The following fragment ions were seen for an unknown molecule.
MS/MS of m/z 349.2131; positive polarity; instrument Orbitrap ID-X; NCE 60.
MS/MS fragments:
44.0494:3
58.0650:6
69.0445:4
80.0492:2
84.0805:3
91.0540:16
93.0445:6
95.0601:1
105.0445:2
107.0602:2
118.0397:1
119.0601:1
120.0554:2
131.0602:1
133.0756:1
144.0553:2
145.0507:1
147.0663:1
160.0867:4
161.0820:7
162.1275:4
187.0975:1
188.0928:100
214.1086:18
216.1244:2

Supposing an [M+H]+ ion, M works out to 349.2131 - 1.0073 = 348.2058 Da.
Formula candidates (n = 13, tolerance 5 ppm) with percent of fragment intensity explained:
C12H28N8O2S +0.7 ppm, 24%
C20H24N6 -1.2 ppm, 100%
C19H28N2O4 +2.6 ppm, 27%
C17H25FN6O -4.5 ppm, 100%
Parsimony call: C20H24N6 (-1.2 ppm, RDBE 12) beats C17H25FN6O, which covers the fragments equally but needs more heteroatom kinds.
Annotated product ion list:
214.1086 C11H12N5+, loss of C9H13N
188.0928 C9H10N5+, loss of C11H15N
162.1275 C11H16N+, loss of C9H9N5
161.0820 C8H9N4+, loss of C12H16N2
160.0867 C9H10N3+, loss of C11H15N3
91.0540 C7H7+, loss of C13H18N6; benzyl/tropylium
69.0445 C3H5N2+, loss of C17H20N4
58.0650 C3H8N+, loss of C17H17N5
44.0494 C2H6N+, loss of C18H19N5
Portions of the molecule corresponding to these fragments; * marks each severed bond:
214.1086 *CCN(CC*)c1cc(-n2cccn2)ncn1
161.0820 *c1cc(N2CCN(*)CC2)ncn1
91.0540 *Cc1ccccc1
69.0445 *n1cccn1
Conclusion: 4-[4-(3-phenylpropyl)piperazin-1-yl]-6-(1H-pyrazol-1-yl)pyrimidine, C20H24N6, c1ccc(CCCN2CCN(c3cc(-n4cccn4)ncn3)CC2)cc1.
